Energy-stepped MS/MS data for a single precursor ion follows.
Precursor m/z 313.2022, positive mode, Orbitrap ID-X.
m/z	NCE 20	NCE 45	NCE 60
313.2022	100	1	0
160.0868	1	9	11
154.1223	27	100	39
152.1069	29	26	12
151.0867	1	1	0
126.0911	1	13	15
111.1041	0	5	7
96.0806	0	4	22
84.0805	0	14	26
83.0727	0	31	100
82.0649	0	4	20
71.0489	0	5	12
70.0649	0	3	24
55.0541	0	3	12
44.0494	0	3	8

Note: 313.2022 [C18H25N4O+] is the top peak at low CE, replaced by 83.0727 [C5H9N+] once the energy is high.
{"adduct": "[M+H]+", "fragments": "160.0868 C9H10N3+, 154.1223 C9H16NO+, 152.1069 C9H14NO+, 126.0911 C7H12NO+, 96.0806 C6H10N+, 84.0805 C5H10N+, 83.0727 C5H9N+, 82.0649 C5H8N+", "formula": "C18H24N4O", "smiles": "Cc1ccc2ncnc(NC3CCN(C4CCOC4)CC3)c2c1"}
